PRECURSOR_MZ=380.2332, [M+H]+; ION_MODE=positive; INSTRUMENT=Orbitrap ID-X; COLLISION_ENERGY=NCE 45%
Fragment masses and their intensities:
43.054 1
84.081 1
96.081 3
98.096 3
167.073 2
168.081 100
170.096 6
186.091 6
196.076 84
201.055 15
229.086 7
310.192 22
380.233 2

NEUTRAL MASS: 379.2260
FRAGMENTS: 310.192 C19H24N3O+, 196.076 C13H10NO+, 168.081 C12H10N+
FORMULA: C23H29N3O2
SMILES: CC(C)C(=O)NCC1CCCN(C(=O)c2c3c(nc4ccccc24)CCC3)C1
